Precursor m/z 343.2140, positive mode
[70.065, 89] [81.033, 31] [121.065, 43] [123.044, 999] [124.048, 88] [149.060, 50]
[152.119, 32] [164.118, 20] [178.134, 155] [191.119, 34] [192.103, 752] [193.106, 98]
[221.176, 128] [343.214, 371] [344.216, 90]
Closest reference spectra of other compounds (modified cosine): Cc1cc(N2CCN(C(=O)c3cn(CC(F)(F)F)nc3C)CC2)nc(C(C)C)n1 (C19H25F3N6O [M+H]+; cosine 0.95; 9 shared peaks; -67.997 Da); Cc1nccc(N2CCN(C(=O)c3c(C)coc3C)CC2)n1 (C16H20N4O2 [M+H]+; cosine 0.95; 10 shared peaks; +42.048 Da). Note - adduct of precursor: [M+H]+. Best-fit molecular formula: C19H26N4O2. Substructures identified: amide; piperazine; furan; pyrimidine. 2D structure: C1CN(c2cc(C)nc(C(C)C)n2)CCN1C(=O)c1cc(C)oc1C. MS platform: Bruker timsTOF Pro 2. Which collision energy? 40 eV. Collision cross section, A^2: 191.7.
